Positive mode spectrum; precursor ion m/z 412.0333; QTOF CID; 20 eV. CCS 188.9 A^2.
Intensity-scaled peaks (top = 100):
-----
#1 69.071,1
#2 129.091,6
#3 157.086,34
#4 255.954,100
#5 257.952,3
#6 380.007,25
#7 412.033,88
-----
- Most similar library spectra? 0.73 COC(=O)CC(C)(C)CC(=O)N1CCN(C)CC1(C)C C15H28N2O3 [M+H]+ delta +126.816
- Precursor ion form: [M+H]+
- Neutral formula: C16H18BrN3O3S
- Which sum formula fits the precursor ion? C16H19BrN3O3S+
- What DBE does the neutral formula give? 9
- Which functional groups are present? ester; amide; methoxy; pyridine; thiazole; aryl bromide
- Predicted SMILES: COC(=O)CC(C)(C)CC(=O)Nc1nc(-c2ccc(Br)cn2)cs1
